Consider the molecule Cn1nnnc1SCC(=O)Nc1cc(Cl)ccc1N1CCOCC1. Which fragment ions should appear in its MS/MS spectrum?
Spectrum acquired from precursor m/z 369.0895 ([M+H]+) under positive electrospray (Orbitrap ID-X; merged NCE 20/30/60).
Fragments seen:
            ProductMz    relative abundance            Annotation
             152.0132                    40
             153.0211                    16             C7H6ClN2+
             166.0290                    24
             178.0291                    12
             210.0553                    24
             211.0631                    24          C10H12ClN2O+
             222.0554                    18
             243.0352                    14         C10H12ClN2OS+
             250.0770                    12
             253.0738                    13         C12H14ClN2O2+
             285.0461                   100        C12H14ClN2O2S+
             369.0892                    37        C14H18ClN6O2S+
